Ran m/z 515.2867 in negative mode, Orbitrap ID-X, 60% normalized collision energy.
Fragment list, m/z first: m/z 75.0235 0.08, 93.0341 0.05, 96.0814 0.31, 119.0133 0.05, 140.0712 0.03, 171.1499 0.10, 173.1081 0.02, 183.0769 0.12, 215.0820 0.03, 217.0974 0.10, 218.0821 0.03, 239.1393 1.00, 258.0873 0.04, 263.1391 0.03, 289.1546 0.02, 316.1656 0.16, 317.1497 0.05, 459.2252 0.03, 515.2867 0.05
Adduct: [M-H]-
Formula: C27H40N4O6
Groups: imide, urea
Smiles: CCCCN1C(=O)C(=CC=CC2C(=O)N(CCCC)C(=O)N(CCCC)C2=O)C(=O)N(CCCC)C1=O
Name: DiBAC4(3)
